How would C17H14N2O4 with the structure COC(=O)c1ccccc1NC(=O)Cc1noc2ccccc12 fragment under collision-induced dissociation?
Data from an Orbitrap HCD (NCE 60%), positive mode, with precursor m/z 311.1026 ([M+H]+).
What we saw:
#m/z | norm. int. | assignment
81.0332 | 5 | 
90.0335 | 25 | C6H4N+
92.0492 | 4 | C6H6N+
95.0489 | 5 | C6H7O+
104.0492 | 8 | C7H6N+
105.0332 | 3 | C7H5O+
105.0443 | 2 | 
108.0441 | 3 | C6H6NO+
120.0442 | 19 | C7H6NO+
132.0443 | 10 | C8H6NO+
133.0521 | 2 | C8H7NO+
146.0236 | 100 | C8H4NO2+
150.0549 | 17 | C8H8NO2+
160.0393 | 7 | C9H6NO2+
161.0471 | 3 | C9H7NO2+
212.0710 | 4 | 
233.0717 | 2 | C15H9N2O+
